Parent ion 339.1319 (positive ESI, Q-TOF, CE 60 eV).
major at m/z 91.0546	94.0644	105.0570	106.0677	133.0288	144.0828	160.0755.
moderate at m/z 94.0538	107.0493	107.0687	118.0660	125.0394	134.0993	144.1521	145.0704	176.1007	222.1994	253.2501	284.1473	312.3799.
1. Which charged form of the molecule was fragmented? [M+Na]+
2. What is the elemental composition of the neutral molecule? C17H20N2O4
3. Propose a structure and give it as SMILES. CCC1CN(C(=O)COCc2cc(C)on2)c2ccccc2O1
